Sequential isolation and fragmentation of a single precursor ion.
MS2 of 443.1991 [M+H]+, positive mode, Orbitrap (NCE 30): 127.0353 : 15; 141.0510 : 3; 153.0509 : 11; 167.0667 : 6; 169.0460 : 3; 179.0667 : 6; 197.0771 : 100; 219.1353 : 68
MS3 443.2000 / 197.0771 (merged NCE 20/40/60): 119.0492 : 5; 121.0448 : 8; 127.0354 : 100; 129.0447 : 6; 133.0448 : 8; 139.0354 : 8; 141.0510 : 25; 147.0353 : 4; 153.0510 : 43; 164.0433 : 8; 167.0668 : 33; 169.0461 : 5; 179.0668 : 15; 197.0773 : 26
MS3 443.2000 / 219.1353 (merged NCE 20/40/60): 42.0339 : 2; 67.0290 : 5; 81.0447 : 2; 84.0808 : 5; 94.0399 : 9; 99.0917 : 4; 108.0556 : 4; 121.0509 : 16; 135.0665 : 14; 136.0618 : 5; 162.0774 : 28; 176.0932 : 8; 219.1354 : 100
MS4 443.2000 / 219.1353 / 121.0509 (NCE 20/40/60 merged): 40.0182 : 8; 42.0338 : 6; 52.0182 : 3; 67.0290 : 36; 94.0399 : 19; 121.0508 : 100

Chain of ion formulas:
C22H25F2N6O2+, minus C11H14N6O gives C11H11F2O+
C22H25F2N6O2+, minus C12H10F2O2 gives C10H15N6+, minus C5H10N2 gives C5H5N4+
Assigned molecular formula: C22H24F2N6O2
Putative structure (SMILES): CC1CN(C(=O)C2(c3ccc(F)cc3F)CCOCC2)CCN1c1nccn2cnnc12
